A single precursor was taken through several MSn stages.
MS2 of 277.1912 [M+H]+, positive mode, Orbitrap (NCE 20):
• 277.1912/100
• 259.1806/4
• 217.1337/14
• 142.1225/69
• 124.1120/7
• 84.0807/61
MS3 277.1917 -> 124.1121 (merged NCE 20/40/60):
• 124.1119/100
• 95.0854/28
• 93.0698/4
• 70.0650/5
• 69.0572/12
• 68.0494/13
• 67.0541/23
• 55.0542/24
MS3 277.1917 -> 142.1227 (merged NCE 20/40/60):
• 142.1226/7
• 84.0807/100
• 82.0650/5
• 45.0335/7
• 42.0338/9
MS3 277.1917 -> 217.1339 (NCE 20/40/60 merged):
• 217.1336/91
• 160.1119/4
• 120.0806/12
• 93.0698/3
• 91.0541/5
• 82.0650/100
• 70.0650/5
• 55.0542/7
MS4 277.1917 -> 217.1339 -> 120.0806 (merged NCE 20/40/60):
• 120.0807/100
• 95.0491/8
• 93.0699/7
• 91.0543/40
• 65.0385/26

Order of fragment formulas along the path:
C16H25N2O2+ -(C8H11NO2)-> C8H14N+
C16H25N2O2+ -(C8H9NO)-> C8H16NO+
C16H25N2O2+ -(C3H8O)-> C13H17N2O+ -(C5H7NO)-> C8H10N+
Formula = C16H24N2O2
Smiles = C1(CC(C)O)CCCN1CC(=O)Nc1ccccc1C
